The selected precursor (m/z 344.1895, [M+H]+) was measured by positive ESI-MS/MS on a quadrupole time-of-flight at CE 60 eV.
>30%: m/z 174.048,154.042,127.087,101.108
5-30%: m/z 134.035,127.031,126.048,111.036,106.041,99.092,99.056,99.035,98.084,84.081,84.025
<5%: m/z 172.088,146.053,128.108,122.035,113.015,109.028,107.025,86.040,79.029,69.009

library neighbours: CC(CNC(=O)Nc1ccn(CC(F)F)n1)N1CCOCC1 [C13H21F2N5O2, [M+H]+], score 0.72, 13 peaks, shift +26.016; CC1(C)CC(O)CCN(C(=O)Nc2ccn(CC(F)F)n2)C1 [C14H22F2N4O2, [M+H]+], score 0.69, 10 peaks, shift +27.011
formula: C15H23F2N5O2
fragments: 174.048 C6H6F2N3O+; 134.035 C6H4N3O+; 127.087 C6H11N2O+; 101.108 C5H13N2+; 99.092 C5H11N2+; 99.056 C4H7N2O+; 98.084 C5H10N2+; 84.081 C5H10N+
smiles: CC(C)C(=O)N1CCCN(C(=O)Nc2ccn(CC(F)F)n2)CC1
